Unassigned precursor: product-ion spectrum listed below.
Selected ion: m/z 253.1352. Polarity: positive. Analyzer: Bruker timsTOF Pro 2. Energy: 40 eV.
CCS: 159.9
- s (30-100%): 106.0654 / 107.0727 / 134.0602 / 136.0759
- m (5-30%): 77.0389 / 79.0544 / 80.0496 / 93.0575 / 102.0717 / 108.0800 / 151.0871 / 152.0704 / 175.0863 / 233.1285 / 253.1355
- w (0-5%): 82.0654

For [M+H]+ the neutral molecule weighs 253.1352 - 1.0073 = 252.1279.
formula_candidates=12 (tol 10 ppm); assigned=C13H17FN2O2; error=+2.1 ppm; rdbe=6
Top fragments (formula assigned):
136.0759 C8H10NO+, loss of C5H8FNO
134.0602 C8H8NO+, loss of C5H10FNO
108.0800 C7H10N+, loss of C6H8FNO2
107.0727 C7H9N+, loss of C6H9FNO2
106.0654 C7H8N+, loss of C6H10FNO2
93.0575 C6H7N+, loss of C7H11FNO2
77.0389 C6H5+, loss of C7H13FN2O2
Compound: CCc1cncc(C(=O)N2CC(F)CC2CO)c1; Formula: C13H17FN2O2
